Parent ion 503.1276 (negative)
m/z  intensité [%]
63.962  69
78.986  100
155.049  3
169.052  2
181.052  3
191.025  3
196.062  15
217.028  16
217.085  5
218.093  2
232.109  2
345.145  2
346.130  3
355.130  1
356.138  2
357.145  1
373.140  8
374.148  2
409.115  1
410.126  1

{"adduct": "[M-H]-", "neutral_mass": "504.1347", "candidate_formulas": "C19H19F2N10O3P (+0.3 ppm), C22H25ClN6O4S (+0.4 ppm), C20H21F5N6O2S (-3.6 ppm), C15H30F2O14S (+4.8 ppm); 263 CHNOPSFCl formulas within 5 ppm", "formula": "C22H25ClN6O4S", "fragments": "196.062 C10H6N5-, 78.986 CH3O2S-, 63.962 O2S-", "class": "Organoheterocyclic compounds > Oxazinanes > Morpholines", "smiles": "COc1cc(N2CCOCC2)ccc1Nc1ncc(Cl)c(Nc2ccccc2NS(C)(=O)=O)n1", "instrument": "Orbitrap ID-X", "collision_energy": "NCE 60%"}
